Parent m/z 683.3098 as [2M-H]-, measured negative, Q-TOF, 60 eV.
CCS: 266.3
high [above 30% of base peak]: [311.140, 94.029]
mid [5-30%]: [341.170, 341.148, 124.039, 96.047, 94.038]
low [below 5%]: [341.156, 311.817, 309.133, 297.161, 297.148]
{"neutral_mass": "342.1580", "formula": "C19H22N2O4", "groups": "amide; alcohol; methoxy; benzene ring; pyridine; piperidine", "smiles": "N1(C(=O)c2c[nH]c(=O)cc2OC)CCCC(CO)(c2ccccc2)C1", "name": "5-[3-(hydroxymethyl)-3-phenylpiperidine-1-carbonyl]-4-methoxy-1,2-dihydropyridin-2-one"}
